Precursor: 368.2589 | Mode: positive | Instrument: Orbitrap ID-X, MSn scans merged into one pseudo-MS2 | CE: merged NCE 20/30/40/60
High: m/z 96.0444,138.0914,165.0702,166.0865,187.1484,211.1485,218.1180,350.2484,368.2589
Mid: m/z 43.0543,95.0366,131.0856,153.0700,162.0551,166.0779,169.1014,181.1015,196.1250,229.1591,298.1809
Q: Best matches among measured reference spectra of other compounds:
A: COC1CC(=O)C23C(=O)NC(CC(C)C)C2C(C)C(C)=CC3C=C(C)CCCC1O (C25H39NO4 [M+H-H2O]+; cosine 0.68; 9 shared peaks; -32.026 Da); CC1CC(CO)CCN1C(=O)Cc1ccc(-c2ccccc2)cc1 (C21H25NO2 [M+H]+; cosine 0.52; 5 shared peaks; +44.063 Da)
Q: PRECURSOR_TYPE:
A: [M+H-2H2O]+
Q: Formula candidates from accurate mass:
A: C17H37N7O2S (-0.5 ppm), C24H37NO4 (+1.2 ppm), C14H35F2N7O4 (+2.2 ppm), C22H34FN5O (-4.9 ppm); 13 CHNOPSFCl formulas within 5 ppm
Q: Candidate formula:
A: C24H37NO4
Q: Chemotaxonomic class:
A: Organoheterocyclic compounds > Isoindoles and derivatives > Isoindolines
Q: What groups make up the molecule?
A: lactam, ketone, alcohol, methoxy
Q: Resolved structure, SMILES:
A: COC1CC(=O)C23C(=O)NC(CC(C)C)C2C(C)C(C)=CC3C=C(C)CCC1O
